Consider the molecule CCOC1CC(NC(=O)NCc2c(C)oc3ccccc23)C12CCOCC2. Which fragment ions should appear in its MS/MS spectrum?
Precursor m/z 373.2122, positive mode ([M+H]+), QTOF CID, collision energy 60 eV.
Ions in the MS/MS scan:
abundant [above 30% of base peak]: 145.0653 [C10H9O+]
less abundant [5-30%]: 77.0394 [C6H5+], 79.0548 [C6H7+], 91.0549 [C7H7+], 93.0707 [C7H9+], 95.0861 [C7H11+], 105.0705 [C8H9+], 115.0549 [C9H7+], 117.0704 [C9H9+], 127.0546 [C10H7+]
low abundance [below 5%]: 81.0708 [C6H9+], 103.0548 [C8H7+], 123.0813 [C8H11O+]
